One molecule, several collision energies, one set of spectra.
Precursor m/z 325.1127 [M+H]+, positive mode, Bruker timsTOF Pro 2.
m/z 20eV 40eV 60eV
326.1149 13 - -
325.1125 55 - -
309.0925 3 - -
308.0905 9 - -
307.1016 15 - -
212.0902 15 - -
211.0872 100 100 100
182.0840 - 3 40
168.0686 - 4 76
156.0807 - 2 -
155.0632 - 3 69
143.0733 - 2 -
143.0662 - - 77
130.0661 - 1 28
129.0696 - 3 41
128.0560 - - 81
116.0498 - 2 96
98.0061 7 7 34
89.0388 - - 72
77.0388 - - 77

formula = C17H16N4OS
smiles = O=C(NCc1nccs1)c1cc(C2CC2)nn1-c1ccccc1
